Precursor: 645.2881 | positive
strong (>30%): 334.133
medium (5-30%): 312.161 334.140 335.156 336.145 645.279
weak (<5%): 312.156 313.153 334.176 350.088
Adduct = [2M+Na]+
Formula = C14H21N3O5
Instrument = Bruker timsTOF Pro 2
Collision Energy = 20 eV
Ccs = 233.6
